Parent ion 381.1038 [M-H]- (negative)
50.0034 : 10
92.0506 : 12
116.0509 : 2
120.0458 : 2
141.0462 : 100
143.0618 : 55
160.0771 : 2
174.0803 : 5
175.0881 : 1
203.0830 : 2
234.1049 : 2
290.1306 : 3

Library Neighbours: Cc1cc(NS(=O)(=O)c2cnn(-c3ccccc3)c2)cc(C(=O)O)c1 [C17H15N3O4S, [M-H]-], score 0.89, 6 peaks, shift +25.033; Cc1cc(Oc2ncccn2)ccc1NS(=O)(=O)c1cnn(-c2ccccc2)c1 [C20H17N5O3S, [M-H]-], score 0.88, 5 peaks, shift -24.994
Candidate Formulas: C19H18N4O3S (+2.9 ppm), C10H23N8O2PS2 (-3.2 ppm), C17H15FN8S (-3.6 ppm); 80 CHNOPSFCl formulas within 5 ppm
Formula: C19H18N4O3S
Rdbe: 13
Smiles: O=C1CCCc2cc(NS(=O)(=O)c3cnn(-c4ccccc4)c3)ccc2N1
Instrument: Orbitrap ID-X
Collision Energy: NCE 60
